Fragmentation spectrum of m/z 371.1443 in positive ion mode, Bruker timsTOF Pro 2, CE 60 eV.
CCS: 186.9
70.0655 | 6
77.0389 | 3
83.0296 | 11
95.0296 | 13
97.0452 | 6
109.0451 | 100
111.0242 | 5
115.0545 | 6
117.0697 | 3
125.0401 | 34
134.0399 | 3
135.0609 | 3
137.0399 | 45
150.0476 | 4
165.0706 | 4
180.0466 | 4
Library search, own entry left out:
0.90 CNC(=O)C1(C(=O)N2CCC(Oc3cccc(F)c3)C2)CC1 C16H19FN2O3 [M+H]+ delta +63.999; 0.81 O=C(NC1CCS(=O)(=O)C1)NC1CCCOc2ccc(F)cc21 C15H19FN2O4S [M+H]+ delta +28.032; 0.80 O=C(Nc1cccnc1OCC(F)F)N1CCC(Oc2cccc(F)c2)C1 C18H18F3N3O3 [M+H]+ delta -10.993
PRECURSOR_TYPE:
[M+H]+
Exact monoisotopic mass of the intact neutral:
370.1363
Possible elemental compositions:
C17H23FN2O4S (+2.1 ppm), C12H21ClF6N4 (+3.1 ppm), C12H26N4O5S2 (+6.9 ppm), C16H31ClO3S2 (-8.9 ppm); 104 CHNOPSFCl formulas within 10 ppm
Molecular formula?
C17H23FN2O4S
Tentative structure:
CS(=O)(=O)CC1(CNC(=O)N2CCC(Oc3cccc(F)c3)C2)CC1
Q: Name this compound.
3-(3-fluorophenoxy)-N-{[1-(methanesulfonylmethyl)cyclopropyl]methyl}pyrrolidine-1-carboxamide
